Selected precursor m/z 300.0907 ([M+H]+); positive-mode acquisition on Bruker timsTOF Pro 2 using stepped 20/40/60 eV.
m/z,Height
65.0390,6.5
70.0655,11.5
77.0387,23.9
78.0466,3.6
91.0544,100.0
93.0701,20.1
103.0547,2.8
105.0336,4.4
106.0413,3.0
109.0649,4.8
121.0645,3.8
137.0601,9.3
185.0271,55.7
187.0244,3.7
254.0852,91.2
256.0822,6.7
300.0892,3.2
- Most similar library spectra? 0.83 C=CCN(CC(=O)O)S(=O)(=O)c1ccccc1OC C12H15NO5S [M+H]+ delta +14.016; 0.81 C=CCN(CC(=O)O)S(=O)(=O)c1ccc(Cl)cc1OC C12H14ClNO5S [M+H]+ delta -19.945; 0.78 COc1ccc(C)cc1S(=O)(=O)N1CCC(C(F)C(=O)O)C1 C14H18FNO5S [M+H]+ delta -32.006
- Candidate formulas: C13H17NO5S (+2.3 ppm), C8H18ClN5O3S (+5.1 ppm), C11H14FN5O2S (-6.0 ppm), C17H9N5O (+9.1 ppm); 37 CHNOPSFCl formulas within 10 ppm
- Formula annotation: C13H17NO5S
- Moieties: carboxylic acid; methoxy; sulfonamide; benzene ring; pyrrolidine
- SMILES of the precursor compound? COc1ccc(C)cc1S(=O)(=O)N1CCCC1C(=O)O
